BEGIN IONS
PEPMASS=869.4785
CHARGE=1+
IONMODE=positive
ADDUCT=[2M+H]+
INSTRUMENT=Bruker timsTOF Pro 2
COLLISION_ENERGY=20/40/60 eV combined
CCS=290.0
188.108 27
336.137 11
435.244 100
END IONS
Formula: C22H34N4O3S
Fragments: 188.108 C12H14NO+
Rdbe: 8
Smiles: C1CCCN1C(=O)c1ccc(CN2CCN(S(=O)(=O)N3CCCCCC3)CC2)cc1
